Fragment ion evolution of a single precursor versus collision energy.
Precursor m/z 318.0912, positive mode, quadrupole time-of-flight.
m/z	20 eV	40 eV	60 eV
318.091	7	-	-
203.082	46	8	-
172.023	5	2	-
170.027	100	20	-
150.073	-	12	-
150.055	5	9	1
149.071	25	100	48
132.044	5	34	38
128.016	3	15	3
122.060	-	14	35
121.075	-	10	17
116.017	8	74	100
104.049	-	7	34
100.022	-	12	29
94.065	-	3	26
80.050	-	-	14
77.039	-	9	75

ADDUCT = [M+H]+
FRAGMENTS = 203.082 C11H11N2O2+, 149.071 C8H9N2O+, 128.016 C5H6NOS+, 116.017 C4H6NOS+, 100.022 C4H6NS+, 77.039 C6H5+
FORMULA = C15H15N3O3S
NAME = 4-methyl-3-{2-[3-(phenoxymethyl)-1,2,4-oxadiazol-5-yl]ethyl}-2,3-dihydro-1,3-thiazol-2-one
SMILES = Cc1csc(=O)n1CCc1nc(COc2ccccc2)no1
